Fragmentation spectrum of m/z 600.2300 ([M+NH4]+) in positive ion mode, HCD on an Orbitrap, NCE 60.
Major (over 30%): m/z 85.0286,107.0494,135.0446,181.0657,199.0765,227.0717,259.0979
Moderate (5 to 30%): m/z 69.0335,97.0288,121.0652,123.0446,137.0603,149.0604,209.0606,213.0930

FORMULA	C27H34O14
SMILES	COc1cc(C=Cc2cc(O)cc(OC3OC(CO)C(O)C(O)C3O)c2)ccc1OC1OC(CO)C(O)C(O)C1O
NAME	Gnetifolin K
